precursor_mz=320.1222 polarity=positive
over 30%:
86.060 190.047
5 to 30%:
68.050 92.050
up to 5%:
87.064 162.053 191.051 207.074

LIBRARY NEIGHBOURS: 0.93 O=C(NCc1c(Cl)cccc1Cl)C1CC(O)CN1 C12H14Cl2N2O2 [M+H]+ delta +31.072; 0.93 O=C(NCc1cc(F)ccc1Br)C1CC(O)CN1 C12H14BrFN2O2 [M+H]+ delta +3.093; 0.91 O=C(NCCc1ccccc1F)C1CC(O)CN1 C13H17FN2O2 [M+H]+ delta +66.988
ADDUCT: [M+H]+
CANDIDATE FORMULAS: C14H20F2NO3P (+0.1 ppm), C13H16F3N3O3 (+1.7 ppm), C9H18N7O4P (-2.7 ppm), C17H19FNO2P (+3.7 ppm), C16H21N3S2 (-8.7 ppm); 47 CHNOPSFCl formulas within 10 ppm
FORMULA: C13H16F3N3O3
FRAGMENTS: 190.047 C8H7F3NO+; 86.060 C4H8NO+; 68.050 C4H6N+
SMILES: O=C(NCc1cccnc1OCC(F)(F)F)C1CC(O)CN1
INSTRUMENT: Bruker timsTOF Pro 2
COLLISION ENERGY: 40 eV
CCS: 167.9
